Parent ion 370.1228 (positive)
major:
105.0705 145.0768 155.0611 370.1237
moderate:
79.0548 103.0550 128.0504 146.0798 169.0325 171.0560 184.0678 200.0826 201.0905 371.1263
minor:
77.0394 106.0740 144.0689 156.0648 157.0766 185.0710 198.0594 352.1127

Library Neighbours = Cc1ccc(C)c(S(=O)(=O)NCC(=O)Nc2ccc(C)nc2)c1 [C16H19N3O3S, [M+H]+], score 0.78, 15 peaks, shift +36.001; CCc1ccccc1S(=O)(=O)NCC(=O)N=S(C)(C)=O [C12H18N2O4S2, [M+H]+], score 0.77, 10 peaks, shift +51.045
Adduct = [M+H]+
Candidate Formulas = C15H22ClF2NO5 (+0.2 ppm), C19H19N3O3S (+2.2 ppm), C19H19F4NS (-5.2 ppm), C15H25ClFNO4S (-5.9 ppm), C12H22ClFN5O3P (+6.1 ppm); 104 CHNOPSFCl formulas within 10 ppm
Formula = C19H19N3O3S
Fragments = 200.0826 C11H10N3O+; 184.0678 C8H12N2OS+; 171.0560 C10H7N2O+; 169.0325 C8H9O2S+; 155.0611 C10H7N2+; 145.0768 C9H9N2+; 128.0504 C9H6N+; 105.0705 C8H9+
Groups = amide, sulfonamide, benzene ring, pyridine
Smiles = Cc1ccc(C)c(S(=O)(=O)NCC(=O)Nc2cccc3cccnc23)c1
Instrument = Bruker timsTOF Pro 2
Collision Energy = 20/40/60 eV combined
Ccs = 185.9
